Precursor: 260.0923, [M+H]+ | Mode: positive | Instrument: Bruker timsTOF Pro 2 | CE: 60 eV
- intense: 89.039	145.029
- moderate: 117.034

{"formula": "C14H13NO4", "fragments": "145.029 C9H5O2+; 117.034 C8H5O+; 89.039 C7H5+", "smiles": "O=C(O)C1CCCN1C(=O)c1coc2ccccc12", "name": "(2R)-1-(1-benzofuran-3-carbonyl)pyrrolidine-2-carboxylic acid"}
